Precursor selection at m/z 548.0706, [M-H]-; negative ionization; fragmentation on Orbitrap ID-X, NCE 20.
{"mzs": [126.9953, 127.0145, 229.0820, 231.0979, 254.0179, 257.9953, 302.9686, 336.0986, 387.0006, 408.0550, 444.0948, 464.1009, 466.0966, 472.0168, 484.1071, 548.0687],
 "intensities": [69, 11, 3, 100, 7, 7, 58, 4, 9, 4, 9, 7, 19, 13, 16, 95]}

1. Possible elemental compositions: C16H18F6N7O4PS (-0.7 ppm), C28H16ClN7O2S (+0.7 ppm), C21H22ClF2N3O8S (-1.0 ppm), C15H20ClF4N9O3S2 (+4.3 ppm), C17H17F6N5O7S (+4.7 ppm); 336 CHNOPSFCl formulas within 5 ppm
2. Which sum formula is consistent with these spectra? C21H22ClF2N3O8S
3. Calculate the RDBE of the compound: 11
4. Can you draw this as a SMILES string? COCCOC(=O)N1CCN(S(=O)(=O)c2cc(F)c(Oc3ccc(Cl)cc3)c(F)c2)C(C(=O)NO)C1
